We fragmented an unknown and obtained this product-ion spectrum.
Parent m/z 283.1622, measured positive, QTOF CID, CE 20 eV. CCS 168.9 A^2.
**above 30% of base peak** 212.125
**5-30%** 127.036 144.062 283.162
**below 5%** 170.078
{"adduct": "[M+H]+", "formula": "C15H20F2N2O", "smiles": "CNCC(=O)N(Cc1cc(F)ccc1F)C1CCCC1"}
